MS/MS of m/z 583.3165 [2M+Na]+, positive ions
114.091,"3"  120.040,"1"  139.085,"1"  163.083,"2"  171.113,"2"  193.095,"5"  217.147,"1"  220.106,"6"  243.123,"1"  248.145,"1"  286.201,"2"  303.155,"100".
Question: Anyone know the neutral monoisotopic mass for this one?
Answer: 280.1648
Question: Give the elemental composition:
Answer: C12H20N6O2
Question: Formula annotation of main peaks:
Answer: 303.155 C12H20N6NaO2+, 193.095 C8H14N2NaO2+, 114.091 C6H12NO+
Question: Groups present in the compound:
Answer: amide; methoxy; tertiary amine; pyrrolidine
Question: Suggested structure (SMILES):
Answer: C1CN(Cc2nnnn2C2CC2)C(COC)(C(N)=O)C1
Question: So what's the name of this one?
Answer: 1-[(1-cyclopropyl-1H-1,2,3,4-tetrazol-5-yl)methyl]-2-(methoxymethyl)pyrrolidine-2-carboxamide
Question: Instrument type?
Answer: Bruker timsTOF Pro 2
Question: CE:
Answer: 20/40/60 eV combined
Question: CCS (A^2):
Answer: 231.8
